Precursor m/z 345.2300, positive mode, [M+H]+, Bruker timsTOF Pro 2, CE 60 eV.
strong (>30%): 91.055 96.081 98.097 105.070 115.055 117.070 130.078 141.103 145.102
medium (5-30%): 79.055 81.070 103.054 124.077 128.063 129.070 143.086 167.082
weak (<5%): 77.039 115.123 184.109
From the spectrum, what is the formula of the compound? C19H28N4O2
SMILES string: NC(=O)NCC1CCCN(C(=O)NC2CCCCc3ccccc32)C1
Putative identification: 3-[(carbamoylamino)methyl]-N-{6,7,8,9-tetrahydro-5H-benzo[7]annulen-5-yl}piperidine-1-carboxamide
